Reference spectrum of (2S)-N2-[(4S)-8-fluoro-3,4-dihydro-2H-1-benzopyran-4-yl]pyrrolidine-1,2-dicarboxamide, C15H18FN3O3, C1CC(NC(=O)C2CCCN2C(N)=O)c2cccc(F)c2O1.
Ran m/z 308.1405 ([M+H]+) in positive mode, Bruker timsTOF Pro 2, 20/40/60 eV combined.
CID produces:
- 151.056: 1000
- 103.055: 458
- 123.061: 376
- 113.071: 280
- 141.067: 257
- 158.093: 107
- 77.039: 97
- 70.066: 94
- 115.088: 92
- 265.136: 77
- 131.050: 31
